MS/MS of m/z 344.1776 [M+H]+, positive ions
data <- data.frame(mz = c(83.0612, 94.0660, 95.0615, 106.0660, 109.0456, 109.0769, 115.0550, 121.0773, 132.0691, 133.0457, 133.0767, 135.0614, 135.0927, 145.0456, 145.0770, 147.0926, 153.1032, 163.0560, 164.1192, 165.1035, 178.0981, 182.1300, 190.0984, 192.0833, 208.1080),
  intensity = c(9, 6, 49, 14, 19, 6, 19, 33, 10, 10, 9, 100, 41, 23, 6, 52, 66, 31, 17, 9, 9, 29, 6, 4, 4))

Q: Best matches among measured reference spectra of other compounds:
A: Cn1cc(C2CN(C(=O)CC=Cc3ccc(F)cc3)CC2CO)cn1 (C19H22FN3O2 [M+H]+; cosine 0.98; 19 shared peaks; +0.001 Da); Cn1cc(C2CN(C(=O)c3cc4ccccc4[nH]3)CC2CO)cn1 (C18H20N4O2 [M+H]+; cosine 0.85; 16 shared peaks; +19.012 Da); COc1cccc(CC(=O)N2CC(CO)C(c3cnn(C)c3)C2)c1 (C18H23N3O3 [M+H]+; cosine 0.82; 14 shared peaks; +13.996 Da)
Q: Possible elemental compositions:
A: C10H24F2N7O2P (+1.8 ppm), C19H22FN3O2 (+2.1 ppm), C19H25N3OS (-4.4 ppm), C12H27F2N5S2 (+8.0 ppm), C12H27FN3O5P (+9.0 ppm); 46 CHNOPSFCl formulas within 10 ppm
Q: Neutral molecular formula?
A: C19H22FN3O2
Q: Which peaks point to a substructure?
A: 109.0456 = fluorobenzyl
Q: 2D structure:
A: Cn1cc(C2CN(C(=O)CC=Cc3ccccc3F)CC2CO)cn1
Q: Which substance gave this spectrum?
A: 4-(2-fluorophenyl)-1-[(3S,4R)-3-(hydroxymethyl)-4-(1-methyl-1H-pyrazol-4-yl)pyrrolidin-1-yl]but-3-en-1-one
Q: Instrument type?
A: Bruker timsTOF Pro 2
Q: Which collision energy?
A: 40 eV
Q: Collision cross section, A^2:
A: 190.2
